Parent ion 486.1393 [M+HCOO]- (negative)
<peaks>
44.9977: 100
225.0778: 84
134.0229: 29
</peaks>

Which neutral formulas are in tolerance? C22H18F3N5O2 (-0.4 ppm), C12H24F5N7OS2 (+1.6 ppm), C15H25ClFN5O7 (-3.5 ppm), C18H26F3NO6S (-5.0 ppm); 111 CHNOPSFCl formulas within 5 ppm
Neutral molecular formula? C22H18F3N5O2
Which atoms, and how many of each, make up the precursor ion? C23H19F3N5O4-
Which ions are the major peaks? 225.0778 C12H9N4O-
Q: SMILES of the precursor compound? O=C(NCCn1ncc2c(=O)n(Cc3ccccc3)cnc21)c1ccccc1C(F)(F)F
MS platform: Orbitrap ID-X
CE: NCE 60%
